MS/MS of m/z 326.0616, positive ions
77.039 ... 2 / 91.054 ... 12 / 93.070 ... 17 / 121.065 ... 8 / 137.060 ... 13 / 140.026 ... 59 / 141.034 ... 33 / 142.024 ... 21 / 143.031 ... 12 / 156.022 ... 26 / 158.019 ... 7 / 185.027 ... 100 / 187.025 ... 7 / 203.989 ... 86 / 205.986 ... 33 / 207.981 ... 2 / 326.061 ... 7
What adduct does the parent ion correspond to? [M+H]+. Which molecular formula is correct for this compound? C15H16ClNO3S. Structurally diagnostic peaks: 77.039 = phenyl. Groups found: methoxy, aniline nitrogen, sulfonamide, benzene ring, aryl chloride. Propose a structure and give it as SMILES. COc1ccc(C)cc1S(=O)(=O)Nc1cccc(Cl)c1C. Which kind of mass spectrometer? Bruker timsTOF Pro 2. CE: 20 eV. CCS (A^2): 170.6.
